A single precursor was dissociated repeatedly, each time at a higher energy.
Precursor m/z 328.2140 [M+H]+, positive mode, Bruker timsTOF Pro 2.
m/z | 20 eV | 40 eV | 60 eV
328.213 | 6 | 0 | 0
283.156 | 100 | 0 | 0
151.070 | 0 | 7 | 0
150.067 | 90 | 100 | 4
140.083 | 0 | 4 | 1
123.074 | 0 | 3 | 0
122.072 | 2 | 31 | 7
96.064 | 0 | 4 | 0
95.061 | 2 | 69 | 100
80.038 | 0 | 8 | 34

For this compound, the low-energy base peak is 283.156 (C16H19N4O+) and the high-energy base peak is 95.061 (C5H7N2+).
Formula: C18H25N5O
Smiles: CN(C)C(CNC(=O)c1cnc(N(C)C)cn1)c1ccc(C)cc1
Name: 5-(dimethylamino)-N-[2-(dimethylamino)-2-(4-methylphenyl)ethyl]pyrazine-2-carboxamide
